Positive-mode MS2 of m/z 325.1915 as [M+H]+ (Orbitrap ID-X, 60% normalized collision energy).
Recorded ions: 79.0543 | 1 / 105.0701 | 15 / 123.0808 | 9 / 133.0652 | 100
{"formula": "C20H24N2O2", "groups": "amide; benzene ring; pyridine; piperidine", "smiles": "C1CCN(C(=O)c2cc(C)ccc2C)CC1COc1ccncc1"}
